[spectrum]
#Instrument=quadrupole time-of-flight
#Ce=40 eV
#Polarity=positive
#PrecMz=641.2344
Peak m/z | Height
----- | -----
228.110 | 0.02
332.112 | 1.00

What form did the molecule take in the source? [2M+Na]+
Monoisotopic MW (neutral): 309.1226
Identify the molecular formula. C16H15N5O2
Ion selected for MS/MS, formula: C32H30N10NaO4+
MS2 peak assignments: 332.112 C16H15N5NaO2+
